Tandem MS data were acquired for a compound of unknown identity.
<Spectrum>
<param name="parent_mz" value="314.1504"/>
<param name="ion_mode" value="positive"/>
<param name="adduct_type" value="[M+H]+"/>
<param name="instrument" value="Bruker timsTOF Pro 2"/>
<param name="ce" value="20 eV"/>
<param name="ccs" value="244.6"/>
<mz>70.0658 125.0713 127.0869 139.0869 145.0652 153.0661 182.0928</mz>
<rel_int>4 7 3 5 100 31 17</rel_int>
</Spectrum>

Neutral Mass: 313.1426
Precursor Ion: C17H20N3O3+
Fragments: 182.0928 C8H12N3O2+, 153.0661 C7H9N2O2+, 145.0652 C10H9O+
Formula: C17H19N3O3
Rdbe: 10
Groups: lactam, urea, benzene ring, furan
Smiles: C1(N2CN(C(=O)NCc3oc4ccccc4c3C)CC2=O)CC1
